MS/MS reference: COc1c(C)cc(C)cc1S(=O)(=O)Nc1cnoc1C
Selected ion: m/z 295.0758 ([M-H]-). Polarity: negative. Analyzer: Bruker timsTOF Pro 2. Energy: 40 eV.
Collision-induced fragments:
63.962 4 O2S-
120.058 72 C8H8O-
135.082 100 C9H11O-
136.053 2
151.076 5
199.043 43 C9H11O3S-
